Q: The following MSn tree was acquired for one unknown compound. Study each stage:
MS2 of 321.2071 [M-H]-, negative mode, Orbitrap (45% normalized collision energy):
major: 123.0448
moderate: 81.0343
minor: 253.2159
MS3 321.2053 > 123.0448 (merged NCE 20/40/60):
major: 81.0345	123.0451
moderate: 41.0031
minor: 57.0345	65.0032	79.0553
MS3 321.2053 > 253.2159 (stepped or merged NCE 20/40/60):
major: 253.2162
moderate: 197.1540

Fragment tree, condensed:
C19H29O4- -(C12H22O2)-> C7H7O2-
Formula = C19H30O4
Class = Fatty alcohols
Smiles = CC(O)CCCCCCCCCC(=O)Cc1cc(O)cc(O)c1
